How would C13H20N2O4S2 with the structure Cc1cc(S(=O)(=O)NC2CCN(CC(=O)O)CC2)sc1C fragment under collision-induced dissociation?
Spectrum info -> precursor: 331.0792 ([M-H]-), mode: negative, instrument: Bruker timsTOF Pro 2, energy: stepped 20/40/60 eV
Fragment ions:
m/z 77.9659[6] 111.0278[24] 174.9894[5] 190.0008[30] 230.0317[10] 273.0742[3] 287.0901[71] 331.0794[100]
CCS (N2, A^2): 174.7
